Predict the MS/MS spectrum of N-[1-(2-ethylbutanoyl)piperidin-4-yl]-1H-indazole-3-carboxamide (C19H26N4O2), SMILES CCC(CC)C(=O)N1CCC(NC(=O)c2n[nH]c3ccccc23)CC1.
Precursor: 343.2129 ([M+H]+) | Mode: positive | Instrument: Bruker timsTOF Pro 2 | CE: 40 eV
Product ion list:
**mid** 71.0861 162.0669 174.0673 228.1137
**high** 84.0812 145.0401 245.1408
Ion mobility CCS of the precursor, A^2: 186.6
